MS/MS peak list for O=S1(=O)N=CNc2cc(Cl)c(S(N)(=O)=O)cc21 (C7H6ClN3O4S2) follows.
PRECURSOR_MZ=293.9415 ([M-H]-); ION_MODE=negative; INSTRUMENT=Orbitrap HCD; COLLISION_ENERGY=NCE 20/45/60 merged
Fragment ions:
#mass,Int.
118.017,21
151.006,31
178.991,156
182.986,20
213.960,528
214.968,171
293.940,999
